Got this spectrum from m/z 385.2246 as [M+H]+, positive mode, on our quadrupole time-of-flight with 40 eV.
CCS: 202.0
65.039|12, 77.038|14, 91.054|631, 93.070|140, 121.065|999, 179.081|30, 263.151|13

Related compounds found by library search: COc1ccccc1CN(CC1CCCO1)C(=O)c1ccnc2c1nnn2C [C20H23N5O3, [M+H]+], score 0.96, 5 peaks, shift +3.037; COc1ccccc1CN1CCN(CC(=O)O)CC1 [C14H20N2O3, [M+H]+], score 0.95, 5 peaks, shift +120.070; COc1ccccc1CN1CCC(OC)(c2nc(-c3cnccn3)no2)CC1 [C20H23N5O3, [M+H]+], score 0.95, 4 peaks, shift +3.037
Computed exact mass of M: 384.2161
Which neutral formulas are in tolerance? C16H31F3N4OS (+0.7 ppm), C17H36O7S (-2.2 ppm), C21H28N4O3 (+3.1 ppm), C16H26F2N8O (-6.4 ppm), C15H33ClN4O5 (+8.8 ppm); 55 CHNOPSFCl formulas within 10 ppm
MolecularFormula: C21H28N4O3
Can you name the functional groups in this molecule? amide; methoxy; tertiary amine; benzene ring; piperazine; pyrazole
Deduced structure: COc1ccccc1CN1CCN(C(=O)c2n[nH]c3c2CC(C)OC3C)CC1
